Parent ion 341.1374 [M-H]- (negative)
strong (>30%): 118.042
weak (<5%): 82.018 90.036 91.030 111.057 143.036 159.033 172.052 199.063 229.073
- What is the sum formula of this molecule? C16H18N6O3
- Main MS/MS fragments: 118.042 C6H4N3-, 111.057 C5H7N2O-
- What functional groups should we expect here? amide; pyrazole
- What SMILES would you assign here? CCn1cc(OC2COCC2NC(=O)c2cnn3ccncc23)cn1
- Molecule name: N-[(3S,4S)-4-[(1-ethyl-1H-pyrazol-4-yl)oxy]oxolan-3-yl]pyrazolo[1,5-a]pyrazine-3-carboxamide
- MS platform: Bruker timsTOF Pro 2
- CE: 40 eV
- CCS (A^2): 176.7
